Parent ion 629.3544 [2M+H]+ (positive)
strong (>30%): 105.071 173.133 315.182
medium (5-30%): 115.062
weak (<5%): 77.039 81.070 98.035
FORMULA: C17H22N4O2
FRAGMENTS: 315.182 C17H23N4O2+; 173.133 C13H17+; 115.062 C3H7N4O+; 105.071 C8H9+
RDBE: 9
SMILES: Cc1ccccc1C1(C(=O)NCc2n[nH]c(=O)[nH]2)CCCCC1
NAME: 1-(2-methylphenyl)-N-[(5-oxo-4,5-dihydro-1H-1,2,4-triazol-3-yl)methyl]cyclohexane-1-carboxamide
INSTRUMENT: Bruker timsTOF Pro 2
COLLISION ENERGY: 20/40/60 eV combined
CCS: 256.6
